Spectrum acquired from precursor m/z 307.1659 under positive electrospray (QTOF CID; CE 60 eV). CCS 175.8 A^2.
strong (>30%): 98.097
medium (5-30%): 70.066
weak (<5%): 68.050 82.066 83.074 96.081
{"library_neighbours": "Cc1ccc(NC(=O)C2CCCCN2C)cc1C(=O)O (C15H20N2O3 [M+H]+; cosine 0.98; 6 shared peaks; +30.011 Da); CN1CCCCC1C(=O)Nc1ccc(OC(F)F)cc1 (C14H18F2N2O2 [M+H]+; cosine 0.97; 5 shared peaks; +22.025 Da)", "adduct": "[M+H]+", "candidate_formulas": "C9H22N8O2S (-0.1 ppm), C16H22N2O4 (+2.2 ppm), C10H23N6O3P (+5.5 ppm), C9H19FN8O3 (+7.2 ppm), C13H26N2O4S (-8.8 ppm); 24 CHNOPSFCl formulas within 10 ppm", "formula": "C16H22N2O4", "smiles": "CN1CCCCC1C(=O)NCCOc1ccc(C(=O)O)cc1"}
